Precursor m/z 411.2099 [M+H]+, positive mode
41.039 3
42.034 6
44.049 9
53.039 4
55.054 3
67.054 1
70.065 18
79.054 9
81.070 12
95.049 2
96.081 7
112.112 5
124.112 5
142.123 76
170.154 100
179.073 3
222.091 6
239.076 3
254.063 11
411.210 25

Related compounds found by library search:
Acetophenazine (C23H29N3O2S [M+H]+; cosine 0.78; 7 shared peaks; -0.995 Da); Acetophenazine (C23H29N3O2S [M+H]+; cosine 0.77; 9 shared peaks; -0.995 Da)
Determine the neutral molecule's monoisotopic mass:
410.2028
Formula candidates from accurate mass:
C24H30N2O2S (-0.4 ppm), C22H24F2N6 (-1.0 ppm), C24H27F5 (-1.6 ppm), C22H35O3PS (-4.5 ppm), C14H31FN8OS2 (-4.9 ppm); 49 CHNOPSFCl formulas within 5 ppm
Based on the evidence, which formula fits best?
C24H30N2O2S
What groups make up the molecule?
ketone; alcohol; tertiary amine; aniline nitrogen; benzene ring; piperidine
Structure, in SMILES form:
CC(=O)c1ccc2c(c1)N(CCCN1CCC(CCO)CC1)c1ccccc1S2
What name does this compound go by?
Piperacetazine
Instrument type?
Orbitrap ID-X, MSn scans merged into one pseudo-MS2
Which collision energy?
merged NCE 20/40/45/60
